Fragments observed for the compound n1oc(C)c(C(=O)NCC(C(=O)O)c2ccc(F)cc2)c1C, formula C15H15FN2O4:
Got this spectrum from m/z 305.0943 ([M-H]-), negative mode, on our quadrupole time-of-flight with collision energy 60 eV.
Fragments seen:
Large [over 30%]: 96.0456, 65.9991, 94.0290, 81.0202 | Medium [5 to 30%]: 69.0342, 121.0393, 79.0205 | Small [up to 5%]: 78.0349, 76.0088, 95.0372
Ion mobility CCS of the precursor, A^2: 245.4
